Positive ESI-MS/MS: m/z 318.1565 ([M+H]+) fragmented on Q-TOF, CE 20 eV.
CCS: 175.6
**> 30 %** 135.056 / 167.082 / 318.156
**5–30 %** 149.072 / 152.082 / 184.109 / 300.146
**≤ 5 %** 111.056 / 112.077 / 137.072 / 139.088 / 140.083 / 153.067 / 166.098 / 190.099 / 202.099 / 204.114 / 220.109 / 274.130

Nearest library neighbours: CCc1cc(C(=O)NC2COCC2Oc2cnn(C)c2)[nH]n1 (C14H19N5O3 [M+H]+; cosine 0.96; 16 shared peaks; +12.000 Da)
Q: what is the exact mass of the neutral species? 317.1488
Formula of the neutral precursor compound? C15H19N5O3
Neutral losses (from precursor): H2O (water) to 300.146
Structural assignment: Cn1cc(OC2COCC2NC(=O)c2cc(C3CC3)[nH]n2)cn1
